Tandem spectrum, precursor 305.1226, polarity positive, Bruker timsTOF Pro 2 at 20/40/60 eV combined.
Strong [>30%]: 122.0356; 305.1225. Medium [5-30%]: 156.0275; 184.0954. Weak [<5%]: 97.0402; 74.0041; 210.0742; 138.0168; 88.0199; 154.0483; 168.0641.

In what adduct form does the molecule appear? [M+H]+. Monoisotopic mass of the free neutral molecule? 304.1147. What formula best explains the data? C12H15F3N4O2. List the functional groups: urea; morpholine; trifluoromethyl. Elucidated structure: CC1(C)CN(C(=O)Nc2ccnnc2)CC(C(F)(F)F)O1. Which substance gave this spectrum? 2,2-dimethyl-N-(pyridazin-4-yl)-6-(trifluoromethyl)morpholine-4-carboxamide.
